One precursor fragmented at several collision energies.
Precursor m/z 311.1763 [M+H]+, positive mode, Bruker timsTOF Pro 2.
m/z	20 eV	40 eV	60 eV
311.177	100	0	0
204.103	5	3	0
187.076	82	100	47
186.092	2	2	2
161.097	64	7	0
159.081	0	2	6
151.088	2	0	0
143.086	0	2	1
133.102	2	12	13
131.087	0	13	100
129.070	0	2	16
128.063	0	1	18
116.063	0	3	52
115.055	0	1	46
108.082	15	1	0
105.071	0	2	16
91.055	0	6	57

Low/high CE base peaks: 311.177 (C19H23N2O2+) / 131.087 (C10H11+).
fragments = 187.076 C12H11O2+; 161.097 C11H13O+; 133.102 C10H13+; 131.087 C10H11+; 129.070 C10H9+; 128.063 C10H8+; 116.063 C9H8+; 115.055 C9H7+
formula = C19H22N2O2
smiles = Cc1ccc(C)c2c(C)c(C(=O)NC3CCC(CC#N)C3)oc12
name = N-[(1S,3R)-3-(cyanomethyl)cyclopentyl]-3,4,7-trimethyl-1-benzofuran-2-carboxamide
